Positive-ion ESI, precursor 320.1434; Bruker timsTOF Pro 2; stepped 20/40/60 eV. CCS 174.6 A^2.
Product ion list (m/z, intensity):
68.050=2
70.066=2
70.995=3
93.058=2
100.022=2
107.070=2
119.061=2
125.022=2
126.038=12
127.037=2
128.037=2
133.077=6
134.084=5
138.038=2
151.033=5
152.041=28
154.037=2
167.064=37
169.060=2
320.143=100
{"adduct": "[M+H]+", "formula": "C16H21N3O2S", "groups": "imide; thiazole", "smiles": "CN(c1nc(CN2C(=O)CC3(CCCC3)C2=O)cs1)C1CC1"}
